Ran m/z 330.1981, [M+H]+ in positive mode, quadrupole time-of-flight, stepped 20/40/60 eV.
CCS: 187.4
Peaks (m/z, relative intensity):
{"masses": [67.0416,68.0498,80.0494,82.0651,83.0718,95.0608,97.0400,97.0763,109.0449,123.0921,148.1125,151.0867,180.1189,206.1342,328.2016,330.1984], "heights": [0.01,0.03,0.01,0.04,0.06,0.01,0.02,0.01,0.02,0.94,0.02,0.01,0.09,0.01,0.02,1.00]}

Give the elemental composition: C19H24FN3O. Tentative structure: Cc1n[nH]c(C)c1C(C)C(=O)N1CCC(c2ccccc2F)CC1. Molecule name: 2-(3,5-dimethyl-1H-pyrazol-4-yl)-1-[4-(2-fluorophenyl)piperidin-1-yl]propan-1-one.
